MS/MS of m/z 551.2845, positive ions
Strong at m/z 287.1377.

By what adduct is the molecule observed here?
[2M+Na]+
MONOISOTOPIC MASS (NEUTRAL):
264.1474
Provide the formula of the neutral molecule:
C14H20N2O3
MS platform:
Bruker timsTOF Pro 2
Collision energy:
40 eV
Collision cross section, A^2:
279.4
